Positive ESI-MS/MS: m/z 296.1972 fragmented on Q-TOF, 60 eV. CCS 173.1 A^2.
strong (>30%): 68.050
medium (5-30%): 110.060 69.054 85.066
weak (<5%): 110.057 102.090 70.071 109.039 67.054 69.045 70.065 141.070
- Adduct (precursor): [M+H]+
- Monoisotopic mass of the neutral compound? 295.1896
- Precursor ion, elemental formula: C15H26N3O3+
- Assign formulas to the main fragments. 110.060 C6H8NO+; 85.066 C5H9O+; 68.050 C4H6N+
- m/z 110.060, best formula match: C6H8NO+
- Going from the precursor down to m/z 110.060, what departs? C9H18N2O2
- Formula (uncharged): C15H25N3O3
- Total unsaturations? 5
- Structural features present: amide; tertiary amine
- Please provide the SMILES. C1(CNC(=O)C(C)N(C)Cc2c(C)noc2C)CCCO1
